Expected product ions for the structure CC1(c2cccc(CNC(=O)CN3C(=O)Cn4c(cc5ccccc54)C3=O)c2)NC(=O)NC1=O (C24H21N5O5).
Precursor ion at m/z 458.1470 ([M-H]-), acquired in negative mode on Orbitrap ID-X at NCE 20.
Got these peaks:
strong (>30%): 458.147
medium (5-30%): 387.146 414.158 415.141
